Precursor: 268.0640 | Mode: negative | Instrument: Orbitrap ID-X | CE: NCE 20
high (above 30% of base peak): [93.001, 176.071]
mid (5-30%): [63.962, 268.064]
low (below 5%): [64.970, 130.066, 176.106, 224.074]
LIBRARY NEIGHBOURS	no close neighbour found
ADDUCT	[M-H]-
NEUTRAL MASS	269.0722
CANDIDATE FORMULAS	C7H16ClN5O2S (-0.2 ppm), C15H12ClN3 (-2.6 ppm), C12H15NO4S (-3.4 ppm), C16H7N5 (+4.2 ppm), C8H8F5N5 (+4.8 ppm); 11 CHNOPSFCl formulas within 5 ppm
FORMULA	C12H15NO4S
RDBE	6
GROUPS	carboxylic acid, sulfonamide, benzene ring
NAME	2-(ethanesulfonyl)-1,2,3,4-tetrahydroisoquinoline-3-carboxylic acid
SMILES	CCS(=O)(=O)N1Cc2ccccc2CC1C(=O)O
